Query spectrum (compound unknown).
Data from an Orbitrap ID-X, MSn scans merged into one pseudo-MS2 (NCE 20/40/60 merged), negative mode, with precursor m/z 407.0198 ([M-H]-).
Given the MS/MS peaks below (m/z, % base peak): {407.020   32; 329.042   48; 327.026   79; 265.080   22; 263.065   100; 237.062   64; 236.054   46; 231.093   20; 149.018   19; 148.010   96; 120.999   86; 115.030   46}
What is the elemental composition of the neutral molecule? C17H16N2O4S3
Deduced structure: CS(=O)(=O)c1nc2ccc(NS(=O)(=O)c3ccc4c(c3)CCC4)cc2s1
